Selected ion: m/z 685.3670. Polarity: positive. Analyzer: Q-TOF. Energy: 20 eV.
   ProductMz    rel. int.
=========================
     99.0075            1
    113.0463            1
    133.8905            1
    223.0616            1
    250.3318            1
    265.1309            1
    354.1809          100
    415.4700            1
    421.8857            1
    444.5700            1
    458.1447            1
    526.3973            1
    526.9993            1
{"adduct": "[2M+Na]+", "neutral_mass": "331.1896", "formula": "C18H25N3O3", "groups": "amide; tertiary amine; benzene ring", "smiles": "NC(=O)CN1CCCN(C(=O)COc2ccc3c(c2)CCC3)CC1"}
